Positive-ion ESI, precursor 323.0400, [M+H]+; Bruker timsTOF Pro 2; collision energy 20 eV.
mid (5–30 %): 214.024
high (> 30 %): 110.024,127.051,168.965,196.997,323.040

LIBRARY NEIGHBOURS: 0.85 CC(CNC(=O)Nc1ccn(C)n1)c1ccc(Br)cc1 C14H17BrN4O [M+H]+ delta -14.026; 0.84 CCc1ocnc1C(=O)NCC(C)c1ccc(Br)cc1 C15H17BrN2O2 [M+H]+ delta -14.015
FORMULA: C14H15BrN2O2
PRECURSOR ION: C14H16BrN2O2+
RDBE: 8
GROUPS: amide, benzene ring, aryl bromide
NAME: N-[1-(2-bromophenyl)propan-2-yl]-2-(1,2-oxazol-3-yl)acetamide
SMILES: CC(Cc1ccccc1Br)NC(=O)Cc1ccon1
